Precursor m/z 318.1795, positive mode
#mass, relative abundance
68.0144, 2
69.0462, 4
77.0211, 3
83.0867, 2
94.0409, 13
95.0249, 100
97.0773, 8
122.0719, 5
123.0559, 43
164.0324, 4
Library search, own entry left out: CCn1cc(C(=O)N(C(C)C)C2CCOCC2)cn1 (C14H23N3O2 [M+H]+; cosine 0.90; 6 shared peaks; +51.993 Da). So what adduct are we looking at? [M+H]+. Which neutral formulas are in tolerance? C17H26ClF2N (+0.1 ppm), C15H22F3N3O (+2.3 ppm), C15H25F2N3S (-4.7 ppm), C18H21F2N3 (+5.9 ppm); 23 CHNOPSFCl formulas within 10 ppm. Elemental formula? C15H22F3N3O. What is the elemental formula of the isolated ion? C15H23F3N3O+. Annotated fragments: 164.0324 C6H5F3NO+, 123.0559 C6H7N2O+, 97.0773 C5H9N2+, 95.0249 C4H3N2O+, 77.0211 C3H3F2+, 69.0462 C3H5N2+. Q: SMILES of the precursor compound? n1(CC)cc(C(=O)N(CCC(F)(F)F)C2CCCCC2)cn1. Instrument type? Bruker timsTOF Pro 2. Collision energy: 60 eV. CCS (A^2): 171.9.
